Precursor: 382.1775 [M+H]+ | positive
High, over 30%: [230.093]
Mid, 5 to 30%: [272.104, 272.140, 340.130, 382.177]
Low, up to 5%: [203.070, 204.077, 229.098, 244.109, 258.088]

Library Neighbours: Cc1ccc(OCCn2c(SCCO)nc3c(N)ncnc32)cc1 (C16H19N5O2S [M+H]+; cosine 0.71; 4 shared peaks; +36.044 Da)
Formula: C21H23N3O4
Smiles: CC(C)c1noc2nc(C3CC3)cc(C(=O)N3CCOCC3c3ccco3)c12
Name: 4-[6-cyclopropyl-3-(propan-2-yl)-[1,2]oxazolo[5,4-b]pyridine-4-carbonyl]-3-(furan-2-yl)morpholine
Instrument: Bruker timsTOF Pro 2
Collision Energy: 20 eV
Ccs: 187.5
